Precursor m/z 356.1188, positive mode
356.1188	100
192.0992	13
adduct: [M+Na]+
formula: C14H18F3N3O3
smiles: FC(F)(F)c1ccnc(OC2CCN(C(=O)COCC)CC2)n1
instrument: Orbitrap ID-X, MSn scans merged into one pseudo-MS2
collision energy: merged NCE 20/40/45/60
